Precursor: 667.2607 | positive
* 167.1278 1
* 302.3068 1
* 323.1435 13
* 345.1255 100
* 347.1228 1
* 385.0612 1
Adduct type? [2M+Na]+
Monoisotopic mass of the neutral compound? 322.1351
From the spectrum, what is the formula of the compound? C16H22N2O3S
Instrument: Bruker timsTOF Pro 2
Which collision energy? 40 eV
Collision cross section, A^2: 269.3
